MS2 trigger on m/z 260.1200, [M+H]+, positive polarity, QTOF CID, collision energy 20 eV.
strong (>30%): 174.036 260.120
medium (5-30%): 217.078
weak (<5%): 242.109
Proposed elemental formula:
C14H14FN3O
Elemental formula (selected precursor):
C14H15FN3O+
Annotate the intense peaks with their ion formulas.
217.078 C12H10FN2O+; 174.036 C10H5FNO+
What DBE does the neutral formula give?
9
Can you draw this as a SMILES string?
O=C(c1cc(F)cc2cccnc12)N1CCNCC1
